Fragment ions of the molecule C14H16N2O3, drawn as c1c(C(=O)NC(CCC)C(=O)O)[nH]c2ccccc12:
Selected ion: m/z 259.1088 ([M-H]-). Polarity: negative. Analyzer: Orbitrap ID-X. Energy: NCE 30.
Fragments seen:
strong, >30%:
116.0498, 215.1182 [C13H15N2O-]
